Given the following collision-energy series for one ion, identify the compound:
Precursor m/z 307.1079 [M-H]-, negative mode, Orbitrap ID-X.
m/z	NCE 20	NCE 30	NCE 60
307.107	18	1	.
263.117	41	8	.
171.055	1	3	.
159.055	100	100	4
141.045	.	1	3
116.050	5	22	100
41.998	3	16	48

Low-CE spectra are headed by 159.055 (C9H7N2O-); high-CE spectra are headed by 116.050 (C8H6N-).
Predicted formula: C18H16N2O3
Structure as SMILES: c1(C(=O)NC(Cc2ccccc2)C(=O)O)cc2ccccc2[nH]1
